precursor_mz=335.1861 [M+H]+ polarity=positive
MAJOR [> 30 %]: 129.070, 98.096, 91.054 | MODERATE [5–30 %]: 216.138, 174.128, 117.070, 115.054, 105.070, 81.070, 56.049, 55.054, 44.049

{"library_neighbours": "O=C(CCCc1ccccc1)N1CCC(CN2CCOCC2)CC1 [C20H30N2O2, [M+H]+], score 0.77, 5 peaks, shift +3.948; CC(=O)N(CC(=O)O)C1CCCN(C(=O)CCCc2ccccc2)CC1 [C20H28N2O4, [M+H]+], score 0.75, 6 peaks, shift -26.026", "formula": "C20H22N4O", "diagnostic_ions": "91.054 = benzyl/tropylium", "smiles": "O=C(Cn1nnc2ccccc21)N1CCCCCC1c1ccccc1", "instrument": "Orbitrap ID-X", "collision_energy": "NCE 60"}
